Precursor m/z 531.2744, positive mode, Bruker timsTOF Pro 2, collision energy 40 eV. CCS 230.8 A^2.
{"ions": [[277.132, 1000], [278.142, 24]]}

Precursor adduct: [2M+Na]+. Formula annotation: C16H18N2O. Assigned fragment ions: 277.132 C16H18N2NaO+.
